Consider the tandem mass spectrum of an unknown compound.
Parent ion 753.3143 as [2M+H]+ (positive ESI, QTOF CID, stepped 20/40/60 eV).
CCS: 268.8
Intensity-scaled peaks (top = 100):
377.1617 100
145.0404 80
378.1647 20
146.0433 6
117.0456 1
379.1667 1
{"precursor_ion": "C42H41N8O6+", "fragments": "377.1617 C21H21N4O3+, 145.0404 C8H5N2O+", "formula": "C21H20N4O3", "groups": "amide; lactam; benzene ring; morpholine; pyrazole", "smiles": "c1cc2[nH]ncc2cc1C(=O)N1CC(CC2COCC(=O)N2)c2ccccc21"}
